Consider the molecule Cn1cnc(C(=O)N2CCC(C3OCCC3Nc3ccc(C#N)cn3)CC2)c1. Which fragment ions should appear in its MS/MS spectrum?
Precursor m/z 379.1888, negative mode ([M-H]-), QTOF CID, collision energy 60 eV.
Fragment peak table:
+++ (over 30%): m/z 91.030 [C5H3N2-], 118.041 [C6H4N3-]
++ (5 to 30%): m/z 116.025 [C6H2N3-], 117.045 [C7H5N2-], 131.062 [C8H7N2-], 158.035 [C8H4N3O-], 159.044, 196.090 [C12H10N3-]
CCS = 204.2
